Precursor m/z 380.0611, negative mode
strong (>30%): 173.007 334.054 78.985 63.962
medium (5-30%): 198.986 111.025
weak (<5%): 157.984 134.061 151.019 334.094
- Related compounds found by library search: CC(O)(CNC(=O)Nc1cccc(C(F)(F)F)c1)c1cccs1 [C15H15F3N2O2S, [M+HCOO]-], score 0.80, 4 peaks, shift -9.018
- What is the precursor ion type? [M+HCOO]-
- Neutral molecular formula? C16H14FNO4S
- Detected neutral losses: CH2O2 (formic acid from the adduct) to 334.054
- Substructure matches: amide; sulfone; ketone; benzene ring; aryl fluoride
- Molecular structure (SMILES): O=S(=O)(CC(=O)Nc1cccc(C(C)=O)c1)c1ccc(F)cc1
- MS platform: Orbitrap ID-X
- Which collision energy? merged NCE 15/20/60
